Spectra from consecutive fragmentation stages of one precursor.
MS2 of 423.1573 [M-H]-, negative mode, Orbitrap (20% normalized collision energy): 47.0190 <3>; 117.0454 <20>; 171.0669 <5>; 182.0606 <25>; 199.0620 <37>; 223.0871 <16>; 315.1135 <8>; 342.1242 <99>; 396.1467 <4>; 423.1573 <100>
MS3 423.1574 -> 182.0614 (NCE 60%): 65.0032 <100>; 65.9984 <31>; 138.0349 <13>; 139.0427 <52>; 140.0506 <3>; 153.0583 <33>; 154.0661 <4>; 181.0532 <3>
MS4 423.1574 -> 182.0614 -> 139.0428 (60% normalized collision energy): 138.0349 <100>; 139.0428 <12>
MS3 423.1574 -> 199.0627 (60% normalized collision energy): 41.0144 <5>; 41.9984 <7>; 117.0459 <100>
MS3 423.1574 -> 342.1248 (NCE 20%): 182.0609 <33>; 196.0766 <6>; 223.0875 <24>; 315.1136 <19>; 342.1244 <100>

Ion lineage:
C24H19N6O2- -(C14H12N2O)-> C10H7N4O-
1. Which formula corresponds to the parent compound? C24H20N6O2
2. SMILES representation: Cc1ccc(-c2cc(C(=O)NCc3nncn3-c3ccccc3)c3c(C)noc3n2)cc1
